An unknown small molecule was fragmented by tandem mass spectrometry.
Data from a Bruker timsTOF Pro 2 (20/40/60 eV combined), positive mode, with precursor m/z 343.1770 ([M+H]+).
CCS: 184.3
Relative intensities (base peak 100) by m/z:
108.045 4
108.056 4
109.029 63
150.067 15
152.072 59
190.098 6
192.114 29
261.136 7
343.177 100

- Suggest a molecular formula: C18H22N4O3
- Identify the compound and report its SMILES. C1CCCN1c1nccc(C2CN(C(=O)c3ccc(C)o3)CCO2)n1
